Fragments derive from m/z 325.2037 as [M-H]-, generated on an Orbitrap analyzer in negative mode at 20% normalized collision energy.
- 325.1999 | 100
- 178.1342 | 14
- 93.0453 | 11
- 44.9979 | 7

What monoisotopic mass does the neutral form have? 326.2107
Molecular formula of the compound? C19H26N4O
Resolved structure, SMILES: Cc1cccc(C)c1NC(=O)c1cnn(CCN2CCCCC2)c1
